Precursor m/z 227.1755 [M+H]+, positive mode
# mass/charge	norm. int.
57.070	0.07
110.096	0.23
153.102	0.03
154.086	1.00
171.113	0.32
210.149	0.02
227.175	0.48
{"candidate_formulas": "C12H22N2O2 (+0.4 ppm)", "formula": "C12H22N2O2", "neutral_losses": "C4H8 (butene) to 171.113", "diagnostic_ions": "57.070 = butyl cation", "groups": "primary amine; carbamate; pyrrolidine", "smiles": "CC(C)(C)OC(=O)N1CC2CC(N)CC2C1", "instrument": "Orbitrap ID-X", "collision_energy": "15% (normalized)"}
